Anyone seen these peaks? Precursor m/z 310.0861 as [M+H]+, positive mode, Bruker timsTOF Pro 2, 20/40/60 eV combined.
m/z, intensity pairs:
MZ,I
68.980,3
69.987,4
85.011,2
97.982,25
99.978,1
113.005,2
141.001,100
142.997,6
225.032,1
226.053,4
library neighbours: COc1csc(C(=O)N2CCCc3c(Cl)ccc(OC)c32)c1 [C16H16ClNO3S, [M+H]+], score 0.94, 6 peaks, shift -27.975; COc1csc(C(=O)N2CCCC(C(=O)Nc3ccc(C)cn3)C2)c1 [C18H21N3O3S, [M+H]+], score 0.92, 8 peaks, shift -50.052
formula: C13H15N3O4S
precursor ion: C13H16N3O4S+
fragments: 226.053 C10H12NO3S+, 141.001 C6H5O2S+, 69.987 C3H2S+
name: 4-(4-methoxythiophene-2-carbonyl)-3-(5-methyl-1,3,4-oxadiazol-2-yl)morpholine
smiles: COc1csc(C(=O)N2CCOCC2c2nnc(C)o2)c1
